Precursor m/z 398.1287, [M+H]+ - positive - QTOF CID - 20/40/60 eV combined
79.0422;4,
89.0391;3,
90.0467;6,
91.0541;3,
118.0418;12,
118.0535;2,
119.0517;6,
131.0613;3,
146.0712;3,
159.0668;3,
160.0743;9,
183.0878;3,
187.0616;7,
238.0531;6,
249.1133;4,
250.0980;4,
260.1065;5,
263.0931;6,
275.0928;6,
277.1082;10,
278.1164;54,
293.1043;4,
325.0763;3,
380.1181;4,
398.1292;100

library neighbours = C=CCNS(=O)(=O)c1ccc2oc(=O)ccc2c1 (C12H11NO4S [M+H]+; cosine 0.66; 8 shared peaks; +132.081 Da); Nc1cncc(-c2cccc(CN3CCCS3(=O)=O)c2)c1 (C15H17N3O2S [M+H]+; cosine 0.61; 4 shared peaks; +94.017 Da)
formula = C19H19N5O3S
fragments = 380.1181 C19H18N5O2S+, 277.1082 C16H13N4O+, 275.0928 C16H11N4O+, 263.0931 C15H11N4O+, 249.1133 C15H13N4+, 238.0531 C11H12NO3S+, 187.0616 C9H7N4O+, 90.0467 C7H6+
neutral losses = H2O (water) to 380.1181
smiles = Cc1ccc(S(=O)(=O)NC2CC2)cc1C(=O)Nc1ccn(-c2ccncc2)n1
name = 5-(cyclopropylsulfamoyl)-2-methyl-N-[1-(pyridin-4-yl)-1H-pyrazol-3-yl]benzamide
